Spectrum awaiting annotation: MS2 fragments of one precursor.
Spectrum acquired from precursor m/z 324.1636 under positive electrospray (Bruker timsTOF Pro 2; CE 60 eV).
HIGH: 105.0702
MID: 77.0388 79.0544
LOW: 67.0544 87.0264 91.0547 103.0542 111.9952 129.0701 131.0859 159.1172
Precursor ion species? [M+H]+
Neutral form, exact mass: 323.1555
Give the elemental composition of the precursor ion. C17H26NO3S+
m/z 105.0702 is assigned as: C8H9+
Which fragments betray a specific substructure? 77.0388 = phenyl
What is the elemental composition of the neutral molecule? C17H25NO3S
What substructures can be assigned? amide; benzene ring
Proposed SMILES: C(CNC(=O)C1(c2cccc(C)c2)CCCC1)CS(C)(=O)=O
